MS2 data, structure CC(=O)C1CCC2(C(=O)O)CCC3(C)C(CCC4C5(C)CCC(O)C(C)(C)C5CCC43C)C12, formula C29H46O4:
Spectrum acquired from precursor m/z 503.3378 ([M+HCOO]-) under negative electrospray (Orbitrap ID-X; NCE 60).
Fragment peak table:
tall (>30%): 457.330, 57.034
medium (5-30%): 413.340, 69.034
